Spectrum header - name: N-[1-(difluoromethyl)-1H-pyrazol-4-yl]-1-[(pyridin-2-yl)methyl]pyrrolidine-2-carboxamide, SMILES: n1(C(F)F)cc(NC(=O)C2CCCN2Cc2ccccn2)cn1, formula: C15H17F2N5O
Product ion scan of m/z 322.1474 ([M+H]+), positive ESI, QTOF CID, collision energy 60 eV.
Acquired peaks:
strong (>30%): 92.0501
medium (5-30%): 68.0502 [C4H6N+] 94.0649 [C6H8N+] 106.0655 [C7H8N+] 132.0811 [C9H10N+] 144.0809 [C10H10N+] 161.1076 [C10H13N2+]
weak (<5%): 82.0659 [C5H8N+]
Ion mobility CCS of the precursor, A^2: 177.0
